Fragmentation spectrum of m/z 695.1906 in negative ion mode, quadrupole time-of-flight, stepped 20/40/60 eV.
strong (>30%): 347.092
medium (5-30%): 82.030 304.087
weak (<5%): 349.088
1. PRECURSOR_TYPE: [2M-H]-
2. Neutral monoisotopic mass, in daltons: 348.0989
3. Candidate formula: C16H17ClN4O3
4. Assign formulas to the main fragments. 347.092 C16H16ClN4O3-, 82.030 C4H4NO-
5. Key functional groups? amide, aniline nitrogen, benzene ring, pyrrolidine, pyrimidine, aryl chloride
6. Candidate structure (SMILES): [nH]1c(=O)ccn(CC(=O)NC2CCN(c3cccc(Cl)c3)C2)c1=O
